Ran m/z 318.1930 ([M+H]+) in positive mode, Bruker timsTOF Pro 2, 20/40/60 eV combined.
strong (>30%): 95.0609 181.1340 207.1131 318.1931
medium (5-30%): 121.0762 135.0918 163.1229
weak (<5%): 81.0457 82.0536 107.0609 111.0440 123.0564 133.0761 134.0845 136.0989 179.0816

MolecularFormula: C16H23N5O2. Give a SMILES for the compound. CCn1ccnc1C1OCCCC1C(=O)NCc1cncn1C.
